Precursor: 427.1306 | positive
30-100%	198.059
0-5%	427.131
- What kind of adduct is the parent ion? [M+H]+
- Molecular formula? C20H21F3N2O3S
- Predicted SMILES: CC(Cc1ccccc1C(F)(F)F)NC(=O)N1CCS(=O)(=O)c2ccccc2C1
- MS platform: Bruker timsTOF Pro 2
- Which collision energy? 20 eV
- Collision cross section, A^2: 183.9
